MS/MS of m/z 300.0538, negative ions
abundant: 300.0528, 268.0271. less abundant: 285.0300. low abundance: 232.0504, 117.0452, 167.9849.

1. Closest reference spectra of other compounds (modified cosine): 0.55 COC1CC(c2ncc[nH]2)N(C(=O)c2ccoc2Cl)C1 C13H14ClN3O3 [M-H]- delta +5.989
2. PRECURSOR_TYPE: [M-H]-
3. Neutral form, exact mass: 301.0618
4. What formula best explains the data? C15H12ClN3O2
5. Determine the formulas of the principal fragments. 285.0300 C14H8ClN3O2-; 268.0271 C14H7ClN3O-; 232.0504 C14H6N3O-; 117.0452 C7H5N2-
6. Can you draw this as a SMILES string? COc1ccc(Cl)cc1NC(=O)c1n[nH]c2ccccc12
7. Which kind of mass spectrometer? Orbitrap ID-X
8. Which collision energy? NCE 20
